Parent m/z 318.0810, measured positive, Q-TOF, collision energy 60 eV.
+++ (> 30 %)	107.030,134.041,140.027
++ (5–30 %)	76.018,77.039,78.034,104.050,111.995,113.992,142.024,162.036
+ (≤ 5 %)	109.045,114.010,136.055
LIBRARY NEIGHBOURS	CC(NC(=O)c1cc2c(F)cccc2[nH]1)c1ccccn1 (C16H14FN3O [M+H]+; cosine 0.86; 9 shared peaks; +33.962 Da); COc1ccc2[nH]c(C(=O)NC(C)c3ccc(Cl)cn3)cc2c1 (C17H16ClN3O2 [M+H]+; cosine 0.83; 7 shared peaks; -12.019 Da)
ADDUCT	[M+H]+
FORMULA	C16H13ClFN3O
FRAGMENTS	134.041 C8H5FN+; 111.995 C5H3ClN+; 104.050 C7H6N+
SMILES	CC(NC(=O)c1cc2c(F)cccc2[nH]1)c1ccc(Cl)cn1
